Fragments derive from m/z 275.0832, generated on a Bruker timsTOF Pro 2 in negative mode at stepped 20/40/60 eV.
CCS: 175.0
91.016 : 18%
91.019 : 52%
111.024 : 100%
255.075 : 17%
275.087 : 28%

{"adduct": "[M-H]-", "formula": "C14H13FN2O3", "fragments": "255.075 C14H11N2O3-, 91.019 C6H3O-", "groups": "amide, phenol, methoxy, benzene ring, pyridine, aryl fluoride", "smiles": "Fc1cccc(O)c1C(=O)NCc1cccc(OC)n1"}
